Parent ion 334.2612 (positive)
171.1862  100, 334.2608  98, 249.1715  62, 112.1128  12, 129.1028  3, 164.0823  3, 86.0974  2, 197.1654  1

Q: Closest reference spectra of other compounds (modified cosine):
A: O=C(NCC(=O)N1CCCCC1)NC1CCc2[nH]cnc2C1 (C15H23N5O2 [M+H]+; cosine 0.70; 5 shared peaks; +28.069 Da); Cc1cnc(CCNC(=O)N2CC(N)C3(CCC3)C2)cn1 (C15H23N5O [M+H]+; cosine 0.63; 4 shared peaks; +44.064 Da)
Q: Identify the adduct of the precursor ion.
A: [M+H]+
Q: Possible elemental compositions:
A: C15H32FN5O2 (-0.2 ppm), C17H36ClN3O (-2.3 ppm), C18H31N5O (+3.2 ppm), C17H35NO5 (+7.2 ppm); 7 CHNOPSFCl formulas within 10 ppm
Q: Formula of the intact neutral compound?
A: C18H31N5O
Q: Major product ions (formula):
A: 249.1715 C13H21N4O+, 171.1862 C10H23N2+, 129.1028 C6H13N2O+, 112.1128 C7H14N+
Q: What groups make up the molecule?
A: tertiary amine, urea, piperidine, imidazole
Q: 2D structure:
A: CCCN(CCN1CCCCC1)C(=O)NC1CCc2[nH]cnc2C1
Q: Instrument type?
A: Bruker timsTOF Pro 2
Q: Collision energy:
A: 20 eV
Q: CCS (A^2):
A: 182.7
